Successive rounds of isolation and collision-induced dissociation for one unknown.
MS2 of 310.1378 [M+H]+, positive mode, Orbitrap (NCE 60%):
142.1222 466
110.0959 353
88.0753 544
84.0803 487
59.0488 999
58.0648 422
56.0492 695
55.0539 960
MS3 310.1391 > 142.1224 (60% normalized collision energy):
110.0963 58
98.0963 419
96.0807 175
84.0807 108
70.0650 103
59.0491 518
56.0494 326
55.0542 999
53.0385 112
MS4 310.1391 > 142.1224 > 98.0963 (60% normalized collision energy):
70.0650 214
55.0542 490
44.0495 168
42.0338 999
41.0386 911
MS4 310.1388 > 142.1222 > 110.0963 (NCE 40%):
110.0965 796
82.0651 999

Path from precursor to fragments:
C15H21FN3OS+ -(C7H5FN2S)-> C8H16NO+ -(C2H4O)-> C6H12N+
C15H21FN3OS+ -(C7H5FN2S)-> C8H16NO+ -(CH4O)-> C7H12N+
1. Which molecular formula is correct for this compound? C15H20FN3OS
2. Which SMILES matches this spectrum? c12sc(NC3CCN(CCOC)CC3)nc1cccc2F
